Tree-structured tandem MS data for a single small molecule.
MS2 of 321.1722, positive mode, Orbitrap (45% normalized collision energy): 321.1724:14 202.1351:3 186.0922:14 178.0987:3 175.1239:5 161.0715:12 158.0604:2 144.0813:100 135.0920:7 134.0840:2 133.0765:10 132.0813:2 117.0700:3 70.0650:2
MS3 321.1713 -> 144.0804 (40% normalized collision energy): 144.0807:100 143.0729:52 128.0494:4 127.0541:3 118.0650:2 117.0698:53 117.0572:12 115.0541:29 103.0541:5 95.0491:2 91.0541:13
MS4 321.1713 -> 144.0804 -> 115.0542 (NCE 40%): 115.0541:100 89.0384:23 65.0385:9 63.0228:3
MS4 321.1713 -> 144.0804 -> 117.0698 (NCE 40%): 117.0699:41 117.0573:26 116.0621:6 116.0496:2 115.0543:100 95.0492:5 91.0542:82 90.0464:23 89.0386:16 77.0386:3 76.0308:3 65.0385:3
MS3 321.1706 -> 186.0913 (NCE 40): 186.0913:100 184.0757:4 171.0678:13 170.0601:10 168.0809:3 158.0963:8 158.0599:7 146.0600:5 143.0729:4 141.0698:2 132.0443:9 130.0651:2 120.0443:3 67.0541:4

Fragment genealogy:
C19H21N4O+ -(C9H11N3O)-> C10H10N+ -(CH3N)-> C9H7+
C19H21N4O+ -(C9H11N3O)-> C10H10N+ -(CHN)-> C9H9+
What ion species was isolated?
[M+H]+
Molecular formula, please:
C19H20N4O
What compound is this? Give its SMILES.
C(=O)(NCCc1c[nH]c2ccccc12)c1ncnc2c1CCCC2
Proposed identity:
N-[2-(1H-Indol-3-yl)ethyl]-5,6,7,8-tetrahydroquinazoline-4-carboxamide
